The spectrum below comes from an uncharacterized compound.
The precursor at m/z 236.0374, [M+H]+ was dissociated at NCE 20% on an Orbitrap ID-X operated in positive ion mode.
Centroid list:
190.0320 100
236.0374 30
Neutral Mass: 235.0303
Fragments: 190.0320 C10H8NOS+
Formula: C11H9NO3S
Rdbe: 8
Smiles: C(=O)(O)Cc1csc(-c2ccc(O)cc2)n1
